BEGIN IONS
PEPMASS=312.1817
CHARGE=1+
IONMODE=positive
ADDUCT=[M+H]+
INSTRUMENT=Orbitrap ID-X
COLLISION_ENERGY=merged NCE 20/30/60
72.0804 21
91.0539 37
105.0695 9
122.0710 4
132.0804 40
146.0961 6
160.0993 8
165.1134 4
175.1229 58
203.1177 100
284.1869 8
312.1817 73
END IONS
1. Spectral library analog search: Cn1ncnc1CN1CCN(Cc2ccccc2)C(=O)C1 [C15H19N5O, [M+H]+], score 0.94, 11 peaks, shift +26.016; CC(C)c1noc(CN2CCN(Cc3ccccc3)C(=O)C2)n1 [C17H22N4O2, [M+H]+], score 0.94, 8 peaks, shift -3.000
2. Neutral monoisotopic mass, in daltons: 311.1746
3. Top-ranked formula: C17H21N5O
4. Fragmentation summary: 203.1177 C12H15N2O+; 175.1229 C11H15N2+; 132.0804 C9H10N+; 91.0539 C7H7+; 72.0804 C4H10N+
5. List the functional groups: lactam; tertiary amine; benzene ring; piperazine
6. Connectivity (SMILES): O=C1CN(Cc2nnc3n2CCC3)CCN1Cc1ccccc1
